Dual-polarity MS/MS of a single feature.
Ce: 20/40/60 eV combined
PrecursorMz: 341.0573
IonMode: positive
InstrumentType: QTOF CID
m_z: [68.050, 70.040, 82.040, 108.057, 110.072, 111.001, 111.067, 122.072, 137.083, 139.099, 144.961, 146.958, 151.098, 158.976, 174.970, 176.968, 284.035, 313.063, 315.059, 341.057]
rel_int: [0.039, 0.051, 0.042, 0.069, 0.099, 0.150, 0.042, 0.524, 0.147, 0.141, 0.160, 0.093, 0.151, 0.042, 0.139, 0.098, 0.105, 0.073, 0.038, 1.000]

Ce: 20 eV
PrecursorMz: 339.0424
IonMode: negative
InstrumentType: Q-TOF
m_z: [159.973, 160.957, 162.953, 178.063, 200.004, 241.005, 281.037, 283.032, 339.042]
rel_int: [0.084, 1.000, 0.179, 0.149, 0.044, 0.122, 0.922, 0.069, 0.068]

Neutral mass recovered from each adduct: 340.0500 from 341.0573 as [M+H]+, 340.0497 from 339.0424 as [M-H]-.
Formula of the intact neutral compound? C14H14Cl2N4O2. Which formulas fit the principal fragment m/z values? from the [M-H]- precursor, 281.037 C12H11Cl2N4-; 160.957 C6H3Cl2O-. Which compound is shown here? N-[(4-cyclopropyl-4H-1,2,4-triazol-3-yl)methyl]-2-(3,5-dichlorophenoxy)acetamide. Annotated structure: O=C(COc1cc(Cl)cc(Cl)c1)NCc1nncn1C1CC1.
